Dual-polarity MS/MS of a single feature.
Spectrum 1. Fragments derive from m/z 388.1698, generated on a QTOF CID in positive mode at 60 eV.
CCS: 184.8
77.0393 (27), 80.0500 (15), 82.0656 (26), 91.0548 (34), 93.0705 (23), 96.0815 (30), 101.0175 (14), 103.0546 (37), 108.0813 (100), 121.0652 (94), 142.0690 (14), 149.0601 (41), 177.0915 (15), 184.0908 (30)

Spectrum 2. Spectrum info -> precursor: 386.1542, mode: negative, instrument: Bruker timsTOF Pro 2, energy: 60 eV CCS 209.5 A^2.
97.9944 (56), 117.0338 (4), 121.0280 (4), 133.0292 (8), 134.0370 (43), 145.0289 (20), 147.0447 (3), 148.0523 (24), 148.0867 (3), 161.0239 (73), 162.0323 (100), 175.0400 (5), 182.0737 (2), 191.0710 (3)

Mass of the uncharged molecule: 387.1625 from 388.1698 as [M+H]+, 387.1615 from 386.1542 as [M-H]-.
1. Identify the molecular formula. C20H25N3O3S
2. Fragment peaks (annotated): from the [M-H]- precursor, 175.0400 C10H7O3-, 145.0289 C9H5O2-, 133.0292 C8H5O2-, 117.0338 C8H5O-, 97.9944 C3H2N2S-
3. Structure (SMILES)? C1c2cc(OCC)ccc2OCC1C(=O)Nc1ncc(C2CCNCC2)s1
